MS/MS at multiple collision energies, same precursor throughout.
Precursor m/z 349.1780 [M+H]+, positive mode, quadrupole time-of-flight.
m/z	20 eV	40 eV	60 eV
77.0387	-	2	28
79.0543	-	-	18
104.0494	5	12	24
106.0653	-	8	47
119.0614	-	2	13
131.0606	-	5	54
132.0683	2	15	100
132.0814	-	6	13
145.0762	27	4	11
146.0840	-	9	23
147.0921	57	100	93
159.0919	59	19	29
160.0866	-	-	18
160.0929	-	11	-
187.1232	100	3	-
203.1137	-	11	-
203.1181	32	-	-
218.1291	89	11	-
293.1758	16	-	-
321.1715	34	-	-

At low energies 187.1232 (C12H15N2+) dominates the spectrum; 132.0683 (C8H8N2+) does so at high energies.
Question: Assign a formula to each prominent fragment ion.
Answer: 203.1181 C12H15N2O+, 187.1232 C12H15N2+, 159.0919 C10H11N2+, 147.0921 C9H11N2+, 146.0840 C9H10N2+, 145.0762 C9H9N2+, 132.0814 C9H10N+, 132.0683 C8H8N2+
Question: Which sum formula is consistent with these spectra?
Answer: C19H20N6O
Question: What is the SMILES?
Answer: CC(C(=O)N1CCN(C)c2ccccc21)n1nnc(-c2ccccc2)n1
